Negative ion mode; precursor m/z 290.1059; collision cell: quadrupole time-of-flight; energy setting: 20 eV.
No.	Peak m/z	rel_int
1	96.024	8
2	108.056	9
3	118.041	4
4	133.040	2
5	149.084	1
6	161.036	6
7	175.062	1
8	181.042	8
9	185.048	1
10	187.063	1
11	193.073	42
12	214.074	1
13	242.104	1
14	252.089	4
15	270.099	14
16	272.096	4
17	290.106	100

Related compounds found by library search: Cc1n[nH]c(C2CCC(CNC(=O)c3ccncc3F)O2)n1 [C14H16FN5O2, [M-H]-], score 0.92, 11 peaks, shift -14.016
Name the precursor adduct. [M-H]-
Possible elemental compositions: C13H14FN5O2 (+0.1 ppm), C8H14F5N5O (+4.6 ppm), C10H20F3NO3S (+5.4 ppm), C16H21NS2 (+5.6 ppm), C7H16F3N5O4 (-7.8 ppm); 29 CHNOPSFCl formulas within 10 ppm
Molecular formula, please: C13H14FN5O2
Major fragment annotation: 270.099 C13H12N5O2-; 193.073 C8H9N4O2-; 108.056 C5H6N3-
Neutral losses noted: FH (hydrogen fluoride) to 270.099
Report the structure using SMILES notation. O=C(NCC1CCC(c2ncn[nH]2)O1)c1ccncc1F
